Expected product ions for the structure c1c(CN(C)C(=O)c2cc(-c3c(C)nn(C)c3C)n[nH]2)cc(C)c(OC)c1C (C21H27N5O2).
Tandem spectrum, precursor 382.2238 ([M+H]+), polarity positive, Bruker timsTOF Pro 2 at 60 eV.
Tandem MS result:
TALL (>30%):
77.0392 106.0655 131.0618 132.0688 146.0850 147.0923 148.0889 149.0968 203.0934
MEDIUM (5-30%):
79.0547 91.0547 105.0706
